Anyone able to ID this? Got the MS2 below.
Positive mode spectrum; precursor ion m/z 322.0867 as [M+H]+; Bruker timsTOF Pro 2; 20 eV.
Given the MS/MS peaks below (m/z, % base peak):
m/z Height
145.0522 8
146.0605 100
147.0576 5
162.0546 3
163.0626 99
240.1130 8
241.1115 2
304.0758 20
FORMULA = C14H15N3O4S
SMILES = Cc1c(S(=O)(=O)N2CCc3cccc(C(=O)O)c32)cnn1C
